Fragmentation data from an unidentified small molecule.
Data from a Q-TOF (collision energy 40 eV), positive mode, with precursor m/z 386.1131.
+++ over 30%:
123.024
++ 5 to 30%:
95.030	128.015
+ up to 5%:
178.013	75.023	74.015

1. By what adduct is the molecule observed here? [M+H]+
2. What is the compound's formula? C17H15F4N3O3
3. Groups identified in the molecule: amide; benzene ring; piperazine; trifluoromethyl; aryl fluoride
4. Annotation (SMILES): Cc1noc(C(F)(F)F)c1C(=O)N1CCN(C(=O)c2ccc(F)cc2)CC1
